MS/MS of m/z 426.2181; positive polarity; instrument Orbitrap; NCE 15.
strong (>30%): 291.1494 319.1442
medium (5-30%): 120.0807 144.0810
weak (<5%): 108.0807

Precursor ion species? [M+H]+. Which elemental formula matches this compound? C27H27N3O2. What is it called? pf74. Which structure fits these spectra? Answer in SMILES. Cc1[nH]c2ccccc2c1CC(=O)NC(Cc1ccccc1)C(=O)N(C)c1ccccc1.
